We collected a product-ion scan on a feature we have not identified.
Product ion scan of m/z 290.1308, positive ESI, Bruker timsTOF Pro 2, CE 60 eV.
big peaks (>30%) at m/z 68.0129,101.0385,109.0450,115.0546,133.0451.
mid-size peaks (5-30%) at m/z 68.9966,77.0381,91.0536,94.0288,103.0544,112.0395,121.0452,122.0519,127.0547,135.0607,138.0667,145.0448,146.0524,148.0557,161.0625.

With [M+H]+ as the ion type, we get M = 290.1308 - 1.0073 = 289.1235.
25 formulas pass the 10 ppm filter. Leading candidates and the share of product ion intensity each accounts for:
C15H16FN3O2 +3.0 ppm, 100%
C8H13F2N9O +8.3 ppm, 94%
C10H14F3N7 -9.5 ppm, 87%
Consensus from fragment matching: C15H16FN3O2 (+3.0 ppm error, RDBE 9).
Breaking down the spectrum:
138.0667 C6H8N3O+, loss of C9H9FO
133.0451 C9H6F+, loss of C6H11N3O2
121.0452 C8H6F+, loss of C7H11N3O2
115.0546 C9H7+, loss of C6H10FN3O2
109.0450 C7H6F+, loss of C8H11N3O2; fluorobenzyl
101.0385 C8H5+, loss of C7H12FN3O2
94.0288 C5H4NO+, loss of C10H13FN2O
Fragment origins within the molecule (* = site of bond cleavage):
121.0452 *CC(*)c1ccccc1F
109.0450 *C(*)c1ccccc1F
Identified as Cc1nc(O)cc(N2CCOC(c3ccccc3F)C2)n1 (molecular formula C15H16FN3O2).
Stereoisomers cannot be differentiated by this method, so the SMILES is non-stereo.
